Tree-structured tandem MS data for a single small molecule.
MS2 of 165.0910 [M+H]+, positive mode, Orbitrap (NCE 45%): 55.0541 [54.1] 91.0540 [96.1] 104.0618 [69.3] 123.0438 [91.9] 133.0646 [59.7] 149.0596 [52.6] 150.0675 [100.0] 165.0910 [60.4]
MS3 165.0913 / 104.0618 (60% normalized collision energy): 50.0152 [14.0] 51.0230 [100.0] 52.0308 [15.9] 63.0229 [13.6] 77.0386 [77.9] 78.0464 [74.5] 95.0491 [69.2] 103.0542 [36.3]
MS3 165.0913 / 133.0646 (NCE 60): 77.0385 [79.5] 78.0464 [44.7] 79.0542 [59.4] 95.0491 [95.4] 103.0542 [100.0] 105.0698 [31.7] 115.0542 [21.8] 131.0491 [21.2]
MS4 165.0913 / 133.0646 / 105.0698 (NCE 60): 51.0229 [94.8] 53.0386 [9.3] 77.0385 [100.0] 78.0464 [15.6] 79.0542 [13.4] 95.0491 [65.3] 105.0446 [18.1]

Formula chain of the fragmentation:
C10H13O2+, minus C2H5O2 gives C8H8+
C10H13O2+, minus CH4O gives C9H9O+, minus CO gives C8H9+
{"formula": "C10H12O2", "class": "Hydrocarbon derivatives > Tropones > Tropolones", "smiles": "c1(C(C)C)cccc(O)c(=O)c1", "name": "hinokitiol"}
